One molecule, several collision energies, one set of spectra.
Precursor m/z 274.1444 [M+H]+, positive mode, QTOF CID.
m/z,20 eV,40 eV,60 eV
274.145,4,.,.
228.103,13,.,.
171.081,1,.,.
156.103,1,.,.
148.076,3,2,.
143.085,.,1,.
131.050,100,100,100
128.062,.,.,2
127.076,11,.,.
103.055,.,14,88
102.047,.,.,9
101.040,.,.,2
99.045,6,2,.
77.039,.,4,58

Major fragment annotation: 228.103 C14H14NO2+; 131.050 C9H7O+; 127.076 C7H11O2+; 103.055 C8H7+; 77.039 C6H5+. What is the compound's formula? C16H19NO3. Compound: N-[(1-benzofuran-3-yl)methyl]-3-ethoxycyclobutane-1-carboxamide. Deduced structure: C(C)OC1CC(C(=O)NCc2coc3ccccc23)C1.
